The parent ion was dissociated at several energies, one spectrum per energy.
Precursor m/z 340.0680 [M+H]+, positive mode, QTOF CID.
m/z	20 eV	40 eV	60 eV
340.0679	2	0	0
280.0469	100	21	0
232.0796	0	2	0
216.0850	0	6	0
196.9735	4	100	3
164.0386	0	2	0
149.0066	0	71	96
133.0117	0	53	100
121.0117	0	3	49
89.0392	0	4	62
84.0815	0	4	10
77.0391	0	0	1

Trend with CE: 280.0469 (C13H14NO2S2+) dominant early, 133.0117 (C8H5S+) dominant late.
MolecularFormula: C15H17NO4S2
Inferred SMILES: O=C(O)CC1CCCCN1S(=O)(=O)c1csc2ccccc12
